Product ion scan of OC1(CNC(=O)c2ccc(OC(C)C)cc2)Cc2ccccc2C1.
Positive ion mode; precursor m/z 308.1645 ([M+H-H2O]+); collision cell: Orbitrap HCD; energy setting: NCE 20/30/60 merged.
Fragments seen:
Product m/z         relative abundance
129.0695            100
163.0752            94
121.0280            64
128.0616            16
308.1649            11
176.0704            4
105.0693            3
